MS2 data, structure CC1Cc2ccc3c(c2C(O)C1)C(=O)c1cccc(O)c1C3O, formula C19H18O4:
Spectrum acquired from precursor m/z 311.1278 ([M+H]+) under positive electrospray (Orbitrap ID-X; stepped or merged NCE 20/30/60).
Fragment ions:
MZ,I,Annotation
311.1280,100,C19H19O4+
293.1175,87,C19H17O3+
281.1175,83,C18H17O3+
265.1223,37,C18H17O2+
263.1065,33,C18H15O2+
151.0390,28,C8H7O3+
195.0805,21,C14H11O+
105.0332,21,C7H5O+
275.1068,18,C19H15O2+
239.0704,15,C15H11O3+
247.1118,13,C18H15O+
237.1277,11,C17H17O+
231.0807,9,C17H11O+
223.0757,9,C15H11O2+
232.0884,8,C17H12O+
251.0703,8,C16H11O3+
